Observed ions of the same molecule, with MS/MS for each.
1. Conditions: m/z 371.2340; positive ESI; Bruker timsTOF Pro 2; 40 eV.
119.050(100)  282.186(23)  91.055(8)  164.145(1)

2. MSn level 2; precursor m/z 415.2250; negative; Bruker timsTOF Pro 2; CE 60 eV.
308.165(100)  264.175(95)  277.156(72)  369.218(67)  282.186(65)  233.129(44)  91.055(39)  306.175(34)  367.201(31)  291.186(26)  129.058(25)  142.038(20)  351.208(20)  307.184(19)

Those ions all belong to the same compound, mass 370.2267 from 371.2340 as [M+H]+; 370.2268 from 415.2250 as [M+HCOO]-.
FORMULA: C22H30N2O3
FRAGMENTS: from the [M+HCOO]- precursor, 369.218 C22H29N2O3-; 308.165 C20H22NO2-; 282.186 C19H24NO-; 277.156 C15H21N2O3-; 264.175 C19H22N-
SMILES: Cc1ccc(C(=O)NC(C(=O)NCCO)C23CC4CC(CC(C4)C2)C3)cc1
NAME: 2-(adamantan-1-yl)-N-(2-hydroxyethyl)-2-[(4-methylphenyl)formamido]acetamide
